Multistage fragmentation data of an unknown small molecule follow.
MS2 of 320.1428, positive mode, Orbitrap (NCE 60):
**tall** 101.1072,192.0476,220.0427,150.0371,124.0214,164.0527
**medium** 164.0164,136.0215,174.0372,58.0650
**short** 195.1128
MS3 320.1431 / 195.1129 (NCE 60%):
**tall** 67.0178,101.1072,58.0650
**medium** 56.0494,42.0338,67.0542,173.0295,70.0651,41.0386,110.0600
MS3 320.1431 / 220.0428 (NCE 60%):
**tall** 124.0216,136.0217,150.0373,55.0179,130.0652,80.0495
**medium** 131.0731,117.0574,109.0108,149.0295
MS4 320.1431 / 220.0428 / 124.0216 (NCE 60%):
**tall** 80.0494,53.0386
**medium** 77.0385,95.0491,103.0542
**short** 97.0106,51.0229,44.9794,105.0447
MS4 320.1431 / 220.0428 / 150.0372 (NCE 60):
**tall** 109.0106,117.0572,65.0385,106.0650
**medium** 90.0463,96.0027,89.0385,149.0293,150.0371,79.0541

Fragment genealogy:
C16H22N3O2S+, minus C6H7NS gives C10H15N2O2+
C16H22N3O2S+, minus C5H12N2 gives C11H10NO2S+, minus C5H4O2 gives C6H6NS+
C16H22N3O2S+, minus C5H12N2 gives C11H10NO2S+, minus C3H2O2 gives C8H8NS+
Question: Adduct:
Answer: [M+H]+
Question: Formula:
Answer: C16H21N3O2S
Question: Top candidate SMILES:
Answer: CN1CCN(C(=O)CC2CSc3ccccc3NC2=O)CC1
Question: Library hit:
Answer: 3-[2-(4-methyl-1-piperazinyl)-2-oxoethyl]-2,3-dihydro-1,5-benzothiazepin-4(5H)-one
